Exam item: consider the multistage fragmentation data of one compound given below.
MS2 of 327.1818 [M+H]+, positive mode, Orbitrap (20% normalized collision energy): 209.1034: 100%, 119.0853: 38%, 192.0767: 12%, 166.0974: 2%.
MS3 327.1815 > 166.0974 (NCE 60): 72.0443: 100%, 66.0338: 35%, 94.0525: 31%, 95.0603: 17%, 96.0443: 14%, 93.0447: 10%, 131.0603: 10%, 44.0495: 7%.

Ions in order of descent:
C18H23N4O2+ -(C10H11NO)-> C8H12N3O+
formula: C18H22N4O2
smiles: c1ccccc1C(C)(C)NC(=O)Nc1cc(C(=O)N(C)C)ccn1
